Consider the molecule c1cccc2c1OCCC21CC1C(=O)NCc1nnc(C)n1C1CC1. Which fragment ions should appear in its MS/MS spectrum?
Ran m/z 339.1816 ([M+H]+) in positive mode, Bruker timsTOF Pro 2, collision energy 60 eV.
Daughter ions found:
m/z 115.055 (I=100)
m/z 144.058 (I=88)
m/z 141.071 (I=86)
m/z 136.088 (I=68)
m/z 91.055 (I=43)
m/z 124.087 (I=39)
m/z 131.050 (I=29)
m/z 169.065 (I=23)
m/z 131.086 (I=21)
m/z 168.058 (I=15)
m/z 84.056 (I=15)
m/z 129.071 (I=13)
m/z 159.081 (I=12)
m/z 128.062 (I=10)
m/z 171.045 (I=10)
m/z 143.050 (I=9)
m/z 117.070 (I=9)
